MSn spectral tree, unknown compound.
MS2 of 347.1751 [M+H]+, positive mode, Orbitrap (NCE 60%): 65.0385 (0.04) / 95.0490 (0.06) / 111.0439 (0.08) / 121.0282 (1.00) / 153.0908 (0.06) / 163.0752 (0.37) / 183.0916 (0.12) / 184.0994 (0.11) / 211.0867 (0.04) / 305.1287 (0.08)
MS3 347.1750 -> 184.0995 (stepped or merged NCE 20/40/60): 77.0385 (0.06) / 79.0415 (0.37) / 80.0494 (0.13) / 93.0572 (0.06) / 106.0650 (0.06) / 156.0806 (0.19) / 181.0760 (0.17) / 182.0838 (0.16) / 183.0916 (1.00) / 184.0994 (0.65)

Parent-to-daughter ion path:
C22H23N2O2+ -(C10H11O2)-> C12H12N2+
1. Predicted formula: C22H22N2O2
2. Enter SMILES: C(CC)Oc1cccc(C(=O)Nc2ccc(Cc3ccncc3)cc2)c1
